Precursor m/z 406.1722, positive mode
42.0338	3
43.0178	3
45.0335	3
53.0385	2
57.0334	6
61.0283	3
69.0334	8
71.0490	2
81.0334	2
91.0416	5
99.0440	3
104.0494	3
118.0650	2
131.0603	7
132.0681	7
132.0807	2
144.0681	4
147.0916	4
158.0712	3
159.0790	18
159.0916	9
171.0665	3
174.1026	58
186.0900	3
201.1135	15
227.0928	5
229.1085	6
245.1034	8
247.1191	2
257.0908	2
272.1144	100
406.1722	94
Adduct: [M+H]+
Formula: C18H23N5O6
Np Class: Alkaloids; Pseudoalkaloids
Name: Roseoflavin
Smiles: Cc1cc2nc3c(=O)[nH]c(=O)nc-3n(CC(O)C(O)C(O)CO)c2cc1N(C)C
Main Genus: Streptomyces
Instrument: Orbitrap ID-X, MSn scans merged into one pseudo-MS2
Collision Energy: NCE 20/40/45/60 merged
